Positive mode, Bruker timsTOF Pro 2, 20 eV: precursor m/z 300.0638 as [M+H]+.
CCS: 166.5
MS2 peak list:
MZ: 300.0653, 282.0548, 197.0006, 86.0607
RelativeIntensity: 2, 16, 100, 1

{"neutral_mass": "299.0561", "fragments": "282.0548 C13H13ClNO4+, 197.0006 C9H6ClO3+", "formula": "C13H14ClNO5", "rdbe": "7", "groups": "carboxylic acid; amide; benzene ring; aryl chloride", "smiles": "CC(CNC(=O)c1cc(Cl)c2c(c1)OCCO2)C(=O)O"}
